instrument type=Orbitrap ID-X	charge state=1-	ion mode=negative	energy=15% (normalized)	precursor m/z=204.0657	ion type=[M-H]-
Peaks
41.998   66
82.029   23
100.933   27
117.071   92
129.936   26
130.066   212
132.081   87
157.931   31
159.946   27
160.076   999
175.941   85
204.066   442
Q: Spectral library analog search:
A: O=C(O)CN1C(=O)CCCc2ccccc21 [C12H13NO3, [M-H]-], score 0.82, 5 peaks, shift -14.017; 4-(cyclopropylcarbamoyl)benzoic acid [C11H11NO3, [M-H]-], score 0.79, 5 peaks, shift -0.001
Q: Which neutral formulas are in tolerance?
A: C6H12ClN5O (-0.3 ppm), C6H11F4NO2 (+1.9 ppm), C9H13F2NS (-3.4 ppm), C11H11NO3 (-4.5 ppm); 5 CHNOPSFCl formulas within 5 ppm
Q: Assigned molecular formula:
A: C11H11NO3
Q: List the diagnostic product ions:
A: 41.998 = cyanate
Q: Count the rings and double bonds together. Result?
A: 7
Q: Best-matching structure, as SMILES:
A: N(CC(=O)O)C(=O)C=Cc1ccccc1
Q: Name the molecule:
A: Cinnamoylglycine
